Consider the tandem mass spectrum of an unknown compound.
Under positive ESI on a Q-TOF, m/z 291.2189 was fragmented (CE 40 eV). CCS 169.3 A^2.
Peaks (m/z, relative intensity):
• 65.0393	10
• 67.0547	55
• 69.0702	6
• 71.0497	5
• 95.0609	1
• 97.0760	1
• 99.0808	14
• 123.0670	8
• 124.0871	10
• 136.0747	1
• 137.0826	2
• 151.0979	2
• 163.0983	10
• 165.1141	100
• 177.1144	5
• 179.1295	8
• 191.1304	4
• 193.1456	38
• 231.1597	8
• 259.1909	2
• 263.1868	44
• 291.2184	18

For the [M+H]+ case the neutral comes to 291.2189 - 1.0073 = 290.2116 Da.
Filtering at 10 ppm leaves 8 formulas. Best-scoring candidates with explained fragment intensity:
C13H27FN4O2 -0.6 ppm, 85%
C14H31N2O2P -2.4 ppm, 96%
C16H26N4O +3.3 ppm, 100%
Assigned: C16H26N4O; ppm error +3.3; rings + double bonds 6.
Interpretation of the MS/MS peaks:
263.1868 C14H23N4O+, loss of ethylene (C2H4)
193.1456 C10H17N4+, loss of C6H10O
165.1141 C8H13N4+, loss of C8H14O
99.0808 C6H11O+, loss of C10H16N4
67.0547 C5H7+, loss of C11H20N4O
So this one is 3-cyclobutyl-4-(2-cyclopropyl-2-methoxyethyl)-5-(pyrrolidin-1-yl)-4H-1,2,4-triazole, C16H26N4O, with SMILES COC(Cn1c(C2CCC2)nnc1N1CCCC1)C1CC1.
